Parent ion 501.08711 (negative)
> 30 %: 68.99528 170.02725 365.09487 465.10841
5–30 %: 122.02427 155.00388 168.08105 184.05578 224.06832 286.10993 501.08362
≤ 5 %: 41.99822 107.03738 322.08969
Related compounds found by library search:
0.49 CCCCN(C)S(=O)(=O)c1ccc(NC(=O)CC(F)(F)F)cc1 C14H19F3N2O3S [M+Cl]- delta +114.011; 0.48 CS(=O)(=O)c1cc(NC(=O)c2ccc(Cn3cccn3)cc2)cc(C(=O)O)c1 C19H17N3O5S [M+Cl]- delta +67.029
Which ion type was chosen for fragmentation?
[M+Cl]-
Formula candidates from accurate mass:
C22H21F3N2O4S (+0.6 ppm), C21H20F2N2O8 (-2.3 ppm), C22H24F2N2O3S2 (-4.1 ppm), C24H22N2O6S (-4.6 ppm); 195 CHNOPSFCl formulas within 5 ppm
State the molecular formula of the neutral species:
C22H21F3N2O4S
Groups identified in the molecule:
amide; sulfone; alcohol; benzene ring; trifluoromethyl
Propose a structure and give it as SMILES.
Cc1c(C(=O)Nc2ccc(S(C)(=O)=O)cc2)cn(CCO)c1-c1ccccc1C(F)(F)F
What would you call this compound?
Esaxerenone
Which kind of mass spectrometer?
Orbitrap ID-X, MSn scans merged into one pseudo-MS2
Collision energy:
NCE 20/30/40/60 merged
